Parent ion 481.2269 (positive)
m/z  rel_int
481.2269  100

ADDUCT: [M+H]+
NEUTRAL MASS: 480.2195
CANDIDATE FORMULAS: C26H32N4O3S (+0.2 ppm), C22H35ClF2N2O5 (-1.3 ppm), C27H33N2O4P (+3.8 ppm); 117 CHNOPSFCl formulas within 5 ppm
FORMULA: C26H32N4O3S
INSTRUMENT: Orbitrap ID-X
COLLISION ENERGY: 20% (normalized)
